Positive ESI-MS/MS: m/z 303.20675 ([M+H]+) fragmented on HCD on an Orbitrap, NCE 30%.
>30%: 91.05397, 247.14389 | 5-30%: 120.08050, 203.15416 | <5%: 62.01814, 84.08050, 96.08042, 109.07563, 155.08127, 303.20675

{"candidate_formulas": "C18H26N2O2 (+0.2 ppm), C8H24F2N8O2 (+1.5 ppm), C13H26F4N2O (+4.5 ppm); 6 CHNOPSFCl formulas within 5 ppm", "formula": "C18H26N2O2", "diagnostic_ions": "91.05397 = benzyl/tropylium", "smiles": "CC(C)(C)OC(=O)N1CCC2(CN(Cc3ccccc3)C2)C1"}
